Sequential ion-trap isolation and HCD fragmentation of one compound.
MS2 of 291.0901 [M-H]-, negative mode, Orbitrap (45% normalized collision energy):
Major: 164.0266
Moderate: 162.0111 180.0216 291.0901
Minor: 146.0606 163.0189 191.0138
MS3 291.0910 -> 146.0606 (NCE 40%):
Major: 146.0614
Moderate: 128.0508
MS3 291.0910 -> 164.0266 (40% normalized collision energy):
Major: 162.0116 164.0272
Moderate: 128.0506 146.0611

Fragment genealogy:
C15H16ClN2O2- -(C6H9NO2)-> C9H7ClN-
1. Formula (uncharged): C15H17ClN2O2
2. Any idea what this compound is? 2-(6-chloro-1H-indol-3-yl)-N-[(oxolan-3-yl)methyl]acetamide
3. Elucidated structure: O=C(Cc1c[nH]c2cc(Cl)ccc12)NCC1CCOC1
